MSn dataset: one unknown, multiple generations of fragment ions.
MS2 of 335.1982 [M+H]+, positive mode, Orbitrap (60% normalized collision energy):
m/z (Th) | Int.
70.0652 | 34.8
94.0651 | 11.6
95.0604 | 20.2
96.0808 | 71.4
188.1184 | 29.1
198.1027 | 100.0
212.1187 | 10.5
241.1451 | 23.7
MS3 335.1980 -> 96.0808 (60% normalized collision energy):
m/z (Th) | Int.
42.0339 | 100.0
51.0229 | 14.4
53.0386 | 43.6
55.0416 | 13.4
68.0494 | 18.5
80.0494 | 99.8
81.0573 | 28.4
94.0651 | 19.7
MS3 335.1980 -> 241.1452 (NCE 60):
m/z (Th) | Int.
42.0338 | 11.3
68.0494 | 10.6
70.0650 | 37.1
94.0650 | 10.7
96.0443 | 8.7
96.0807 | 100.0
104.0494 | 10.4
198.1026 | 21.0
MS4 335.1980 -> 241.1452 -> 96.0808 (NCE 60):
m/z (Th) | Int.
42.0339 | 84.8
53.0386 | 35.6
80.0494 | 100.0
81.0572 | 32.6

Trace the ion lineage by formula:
C19H23N6+ -(C13H13N5)-> C6H10N+
C19H23N6+ -(C5H6N2)-> C14H17N4+ -(C8H7N3)-> C6H10N+
1. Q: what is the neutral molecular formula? C19H22N6
2. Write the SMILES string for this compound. C(c1nccc(C)n1)N1CCC(c2nc(-c3ccccc3)n[nH]2)CC1
